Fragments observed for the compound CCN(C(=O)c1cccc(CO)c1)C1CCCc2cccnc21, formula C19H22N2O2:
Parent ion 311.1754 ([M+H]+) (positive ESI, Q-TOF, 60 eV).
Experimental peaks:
large: 89.039 117.058 132.081. medium: 91.055 115.055 130.066 135.045. small: 77.039 105.034 105.071 107.050.
Ion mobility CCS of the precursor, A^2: 176.3
